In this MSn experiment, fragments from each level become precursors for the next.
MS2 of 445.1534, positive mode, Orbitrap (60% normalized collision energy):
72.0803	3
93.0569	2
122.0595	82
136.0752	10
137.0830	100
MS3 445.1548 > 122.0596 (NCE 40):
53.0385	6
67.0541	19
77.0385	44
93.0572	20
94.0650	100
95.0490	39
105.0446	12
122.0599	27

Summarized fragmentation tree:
C21H25N4O5S+ -(C14H17N3O4S)-> C7H8NO+
Precursor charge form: [M+H]+
Molecular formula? C21H24N4O5S
Report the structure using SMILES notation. COc1ccc(NS(=O)(=O)c2cc(-c3[nH]ncc3C(=O)N3CCCC3)oc2C)c(C)c1
Name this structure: N-(4-METHOXY-2-METHYLPHENYL)-2-METHYL-5-[4-(PYRROLIDINE-1-CARBONYL)-1H-PYRAZOL-5-YL]FURAN-3-SULFONAMIDE
